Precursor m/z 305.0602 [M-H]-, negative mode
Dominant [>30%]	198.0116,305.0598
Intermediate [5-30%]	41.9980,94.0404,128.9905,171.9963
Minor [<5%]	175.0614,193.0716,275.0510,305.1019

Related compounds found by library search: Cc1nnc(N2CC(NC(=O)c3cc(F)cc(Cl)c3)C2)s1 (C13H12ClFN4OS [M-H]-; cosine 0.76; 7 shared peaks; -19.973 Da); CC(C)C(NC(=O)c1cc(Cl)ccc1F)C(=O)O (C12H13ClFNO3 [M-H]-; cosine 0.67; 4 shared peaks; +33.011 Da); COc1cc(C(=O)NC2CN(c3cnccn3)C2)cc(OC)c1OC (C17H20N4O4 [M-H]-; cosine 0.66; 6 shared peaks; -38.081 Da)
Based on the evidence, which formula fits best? C14H12ClFN4O
Anyone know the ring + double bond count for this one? 10
Can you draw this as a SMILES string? O=C(NC1CN(c2cnccn2)C1)c1cc(F)cc(Cl)c1
Instrument: Orbitrap ID-X
Which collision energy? NCE 20%
